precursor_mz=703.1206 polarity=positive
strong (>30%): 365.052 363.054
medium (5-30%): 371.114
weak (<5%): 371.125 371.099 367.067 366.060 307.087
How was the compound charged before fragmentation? [2M+Na]+
Determine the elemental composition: C15H17ClN2O3S
Assigned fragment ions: 363.054 C15H17ClN2NaO3S+
Instrument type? Bruker timsTOF Pro 2
Collision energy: 40 eV
CCS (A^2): 249.3
